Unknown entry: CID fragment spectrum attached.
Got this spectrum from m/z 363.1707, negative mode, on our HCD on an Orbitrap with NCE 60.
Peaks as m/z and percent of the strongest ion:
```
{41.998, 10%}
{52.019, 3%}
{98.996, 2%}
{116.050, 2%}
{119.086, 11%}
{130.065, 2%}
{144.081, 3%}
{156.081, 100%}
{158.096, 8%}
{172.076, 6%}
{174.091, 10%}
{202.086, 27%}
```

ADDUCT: [M-H]-
FORMULA: C22H24N2O3
SMILES: c12ccccc1c(CC(NC(=O)c1c(C)cc(C)cc1C)C(=O)OC)c[nH]2
